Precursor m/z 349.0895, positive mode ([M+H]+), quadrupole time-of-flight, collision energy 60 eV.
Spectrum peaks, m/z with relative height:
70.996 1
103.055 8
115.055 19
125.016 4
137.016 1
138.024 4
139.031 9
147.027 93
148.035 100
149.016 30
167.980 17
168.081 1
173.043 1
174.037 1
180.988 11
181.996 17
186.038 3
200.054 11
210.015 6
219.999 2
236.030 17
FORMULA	C16H17ClN4OS
RDBE	10
SMILES	Clc1ccc(-c2nc(C(C)NCc3noc(C)n3)sc2C)cc1
